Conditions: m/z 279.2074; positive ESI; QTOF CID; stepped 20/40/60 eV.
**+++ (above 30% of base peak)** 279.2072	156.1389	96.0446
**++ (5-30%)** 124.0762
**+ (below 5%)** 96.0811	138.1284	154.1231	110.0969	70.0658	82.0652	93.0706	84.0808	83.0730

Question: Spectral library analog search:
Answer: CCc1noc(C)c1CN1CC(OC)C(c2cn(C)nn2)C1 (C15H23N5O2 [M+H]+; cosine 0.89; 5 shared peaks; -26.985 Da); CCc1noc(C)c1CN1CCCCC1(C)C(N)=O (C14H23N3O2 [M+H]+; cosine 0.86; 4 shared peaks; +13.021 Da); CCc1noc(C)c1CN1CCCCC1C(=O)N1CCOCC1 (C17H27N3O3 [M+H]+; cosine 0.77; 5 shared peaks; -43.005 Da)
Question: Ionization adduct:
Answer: [M+H]+
Question: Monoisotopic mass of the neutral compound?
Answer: 278.1994
Question: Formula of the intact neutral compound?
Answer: C16H26N2O2
Question: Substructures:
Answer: tertiary amine; piperidine
Question: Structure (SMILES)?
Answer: CCc1noc(C)c1CN1CCCC2(CCCCO2)C1
Question: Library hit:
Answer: 8-[(3-ethyl-5-methyl-1,2-oxazol-4-yl)methyl]-1-oxa-8-azaspiro[5.5]undecane
